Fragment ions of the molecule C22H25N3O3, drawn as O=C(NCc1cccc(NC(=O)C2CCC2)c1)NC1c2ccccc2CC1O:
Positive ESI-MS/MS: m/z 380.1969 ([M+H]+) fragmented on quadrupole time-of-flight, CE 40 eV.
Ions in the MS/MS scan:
105.0700	7	C8H9+
106.0657	5	C7H8N+
133.0654	64	C9H9O+
149.0716	4	C8H9N2O+
160.0753	2	C10H10NO+
188.1077	100	C12H14NO+
231.1131	2	C13H15N2O2+
CCS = 189.1
